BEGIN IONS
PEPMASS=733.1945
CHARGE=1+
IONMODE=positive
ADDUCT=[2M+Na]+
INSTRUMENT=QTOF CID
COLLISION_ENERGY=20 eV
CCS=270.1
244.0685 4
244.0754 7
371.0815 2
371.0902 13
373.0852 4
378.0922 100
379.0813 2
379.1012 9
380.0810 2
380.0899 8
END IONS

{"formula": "C15H21N3O3S2"}
